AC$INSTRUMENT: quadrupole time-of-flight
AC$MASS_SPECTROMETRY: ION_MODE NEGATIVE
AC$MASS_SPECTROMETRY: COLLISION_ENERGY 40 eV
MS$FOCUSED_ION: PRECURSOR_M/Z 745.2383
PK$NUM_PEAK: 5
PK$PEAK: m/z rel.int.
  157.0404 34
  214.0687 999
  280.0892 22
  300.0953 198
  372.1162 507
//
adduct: [2M-H]-
neutral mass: 373.1238
formula: C19H17F2N3O3
precursor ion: C38H33F4N6O6-
fragments: 372.1162 C19H16F2N3O3-, 300.0953 C16H12F2N3O-, 214.0687 C10H10F2NO2-, 157.0404 C9H5N2O-
smiles: O=C(O)CCN(Cc1cccc(F)c1F)C(=O)Cc1c[nH]c2ncccc12
name: 3-{N-[(2,3-difluorophenyl)methyl]-2-{1H-pyrrolo[2,3-b]pyridin-3-yl}acetamido}propanoic acid
